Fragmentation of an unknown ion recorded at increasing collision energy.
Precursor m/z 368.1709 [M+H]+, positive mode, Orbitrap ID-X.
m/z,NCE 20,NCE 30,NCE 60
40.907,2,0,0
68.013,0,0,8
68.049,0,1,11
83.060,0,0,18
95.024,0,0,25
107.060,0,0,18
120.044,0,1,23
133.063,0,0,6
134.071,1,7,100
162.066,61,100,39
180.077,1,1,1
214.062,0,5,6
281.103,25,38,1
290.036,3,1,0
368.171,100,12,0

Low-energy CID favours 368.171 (C19H22N5O3+), whereas high-energy CID favours 134.071 (C7H8N3+).
Which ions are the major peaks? 281.103 C15H13N4O2+; 162.066 C8H8N3O+; 134.071 C7H8N3+; 120.044 C7H6NO+; 107.060 C6H7N2+; 68.049 C4H6N+
Top-ranked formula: C19H21N5O3
Deduced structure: Nc1nc(C2CC2)ncc1C(=O)Nc1cccc(C(=O)N2CCOCC2)c1
